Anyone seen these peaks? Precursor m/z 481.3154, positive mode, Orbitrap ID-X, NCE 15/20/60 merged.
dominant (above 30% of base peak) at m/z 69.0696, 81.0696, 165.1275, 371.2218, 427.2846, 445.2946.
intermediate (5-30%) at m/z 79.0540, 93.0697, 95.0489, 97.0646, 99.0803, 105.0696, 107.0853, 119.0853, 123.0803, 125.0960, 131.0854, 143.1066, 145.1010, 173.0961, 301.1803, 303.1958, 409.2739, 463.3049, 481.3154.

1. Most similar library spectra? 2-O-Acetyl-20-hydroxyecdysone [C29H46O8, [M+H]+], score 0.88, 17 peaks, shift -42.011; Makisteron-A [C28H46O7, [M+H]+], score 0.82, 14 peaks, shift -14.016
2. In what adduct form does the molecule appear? [M+H]+
3. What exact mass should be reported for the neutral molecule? 480.3087
4. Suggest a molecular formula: C27H44O7
